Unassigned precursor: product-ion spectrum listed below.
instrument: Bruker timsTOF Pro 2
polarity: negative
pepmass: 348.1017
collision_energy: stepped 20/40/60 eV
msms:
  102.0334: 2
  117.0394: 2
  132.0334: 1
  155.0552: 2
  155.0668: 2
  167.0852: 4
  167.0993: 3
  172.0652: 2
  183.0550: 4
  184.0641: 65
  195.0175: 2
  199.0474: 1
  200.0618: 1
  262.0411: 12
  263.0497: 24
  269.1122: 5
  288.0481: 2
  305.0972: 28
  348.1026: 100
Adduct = [M-H]-
Formula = C16H19N3O4S
Smiles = CC(C)N1CC(c2nc(-c3ccc(S(C)(=O)=O)cc3)no2)CC1=O
Name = 4-[3-(4-methanesulfonylphenyl)-1,2,4-oxadiazol-5-yl]-1-(propan-2-yl)pyrrolidin-2-one
